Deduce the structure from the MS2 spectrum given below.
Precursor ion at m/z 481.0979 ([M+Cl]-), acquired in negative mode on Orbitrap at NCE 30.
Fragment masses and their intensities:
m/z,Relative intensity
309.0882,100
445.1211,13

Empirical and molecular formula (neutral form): C25H19FN2O5
Candidate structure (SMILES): o1c(C(=O)Nc2ccc3c(c2)OCCO3)c(NC(=O)Cc2ccc(F)cc2)c2ccccc12
